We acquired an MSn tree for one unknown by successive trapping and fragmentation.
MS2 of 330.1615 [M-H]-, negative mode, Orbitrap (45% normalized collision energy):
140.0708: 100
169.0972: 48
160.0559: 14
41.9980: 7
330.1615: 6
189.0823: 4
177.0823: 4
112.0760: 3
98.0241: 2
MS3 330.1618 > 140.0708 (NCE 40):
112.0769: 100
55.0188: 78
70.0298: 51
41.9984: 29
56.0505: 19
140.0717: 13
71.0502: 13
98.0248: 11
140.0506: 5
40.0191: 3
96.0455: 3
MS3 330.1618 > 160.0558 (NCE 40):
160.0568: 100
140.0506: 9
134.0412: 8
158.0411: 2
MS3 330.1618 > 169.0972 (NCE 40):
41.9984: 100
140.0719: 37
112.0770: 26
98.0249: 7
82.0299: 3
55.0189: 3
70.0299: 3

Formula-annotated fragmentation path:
C18H21FN3O2- -(C11H11FN2)-> C7H10NO2-
C18H21FN3O2- -(C8H14N2O2)-> C10H7FN-
C18H21FN3O2- -(C10H8FN)-> C8H13N2O2-
Molecular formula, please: C18H22FN3O2
Identify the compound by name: 1-[2-(5-fluoro-1H-indol-3-yl)ethyl]-5-oxo-N-(propan-2-yl)pyrrolidine-3-carboxamide
Output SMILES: CC(C)NC(=O)C1CC(=O)N(CCc2c[nH]c3ccc(F)cc23)C1
